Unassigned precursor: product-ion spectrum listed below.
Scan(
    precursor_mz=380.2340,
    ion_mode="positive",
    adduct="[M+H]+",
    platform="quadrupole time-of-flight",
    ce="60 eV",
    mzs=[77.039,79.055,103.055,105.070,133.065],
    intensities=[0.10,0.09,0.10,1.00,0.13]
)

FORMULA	C23H29N3O2
SMILES	C(c1ccccc1C)N1CCC(NC(=O)NC2CCOc3ccccc32)CC1
